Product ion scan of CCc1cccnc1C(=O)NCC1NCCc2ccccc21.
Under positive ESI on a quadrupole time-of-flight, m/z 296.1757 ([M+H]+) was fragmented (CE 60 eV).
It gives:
Big peaks, > 30 %: 78.035 106.066 115.055 117.071 128.062 129.070 130.066 131.073 132.081 | Mid-size peaks, 5–30 %: 77.040 91.055 105.071 117.058 127.055 144.081 146.097
CCS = 171.5
